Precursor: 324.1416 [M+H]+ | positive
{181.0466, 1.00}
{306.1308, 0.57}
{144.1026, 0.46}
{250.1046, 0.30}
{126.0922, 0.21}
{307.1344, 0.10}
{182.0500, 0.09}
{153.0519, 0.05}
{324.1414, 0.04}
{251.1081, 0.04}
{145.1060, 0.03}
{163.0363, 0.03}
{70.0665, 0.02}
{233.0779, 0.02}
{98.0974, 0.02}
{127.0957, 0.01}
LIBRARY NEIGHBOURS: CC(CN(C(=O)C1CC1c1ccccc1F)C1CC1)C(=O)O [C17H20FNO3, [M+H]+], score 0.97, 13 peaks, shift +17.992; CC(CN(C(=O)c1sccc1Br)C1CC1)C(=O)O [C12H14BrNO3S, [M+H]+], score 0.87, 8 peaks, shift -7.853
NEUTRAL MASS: 323.1333
FORMULA: C17H19F2NO3
GROUPS: carboxylic acid, amide, benzene ring, aryl fluoride
NAME: 3-{N-cyclopropyl-1-[2-(2,3-difluorophenyl)cyclopropyl]formamido}-2-methylpropanoic acid
SMILES: CC(CN(C(=O)C1CC1c1cccc(F)c1F)C1CC1)C(=O)O
INSTRUMENT: Bruker timsTOF Pro 2
COLLISION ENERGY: 20 eV
CCS: 172.4
